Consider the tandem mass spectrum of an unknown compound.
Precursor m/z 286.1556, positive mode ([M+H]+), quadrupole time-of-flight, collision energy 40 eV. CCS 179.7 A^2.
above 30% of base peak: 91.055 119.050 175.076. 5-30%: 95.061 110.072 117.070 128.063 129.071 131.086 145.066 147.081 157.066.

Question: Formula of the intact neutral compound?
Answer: C16H19N3O2
Question: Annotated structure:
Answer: C1(c2cccc(C(=O)Nc3c(C)n[nH]c3C)c2)CCOC1
